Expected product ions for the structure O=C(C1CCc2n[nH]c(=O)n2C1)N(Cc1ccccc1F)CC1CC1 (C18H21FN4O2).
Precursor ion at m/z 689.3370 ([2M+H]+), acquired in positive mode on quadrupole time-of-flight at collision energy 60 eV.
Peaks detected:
[109.0452, 1.00];
[345.1719, 0.95];
[291.1249, 0.51];
[180.1171, 0.09];
[192.1169, 0.07];
[138.0648, 0.06];
[126.0673, 0.02]
Ion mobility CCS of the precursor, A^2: 262.6
